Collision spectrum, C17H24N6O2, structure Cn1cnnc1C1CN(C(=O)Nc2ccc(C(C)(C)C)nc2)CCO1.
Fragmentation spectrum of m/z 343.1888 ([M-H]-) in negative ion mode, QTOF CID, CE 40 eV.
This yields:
mz <- c(81.0334, 82.0413, 84.0454, 96.0568, 124.0513, 137.0836, 149.1086, 167.0937)
intensity <- c(6, 72, 78, 21, 10, 31, 100, 10)
ion <- c(NA, "C3H4N3-", "C4H6NO-", "C4H6N3-", "C5H6N3O-", "C6H9N4-", "C9H13N2-", "C7H11N4O-")
Collision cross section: 193.8
